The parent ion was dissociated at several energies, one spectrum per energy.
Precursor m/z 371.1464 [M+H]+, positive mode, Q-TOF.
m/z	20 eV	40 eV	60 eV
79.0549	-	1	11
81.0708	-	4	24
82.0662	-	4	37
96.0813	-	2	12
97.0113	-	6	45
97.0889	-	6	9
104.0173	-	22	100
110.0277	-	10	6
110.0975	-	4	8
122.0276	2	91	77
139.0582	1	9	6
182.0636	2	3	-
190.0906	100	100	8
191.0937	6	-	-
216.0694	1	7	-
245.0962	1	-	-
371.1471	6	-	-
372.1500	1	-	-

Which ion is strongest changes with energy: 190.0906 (C8H16NO2S+) at the low end, 104.0173 (C3H6NOS+) at the high end.
Determine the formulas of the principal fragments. 190.0906 C8H16NO2S+; 122.0276 C3H8NO2S+; 104.0173 C3H6NOS+; 97.0113 C5H5S+; 96.0813 C6H10N+; 82.0662 C5H8N+; 81.0708 C6H9+; 79.0549 C6H7+
Q: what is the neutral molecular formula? C17H26N2O3S2
Structure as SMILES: CC(C)(CNC(=O)N1CCC2(CCC2)S(=O)(=O)CC1)c1cccs1
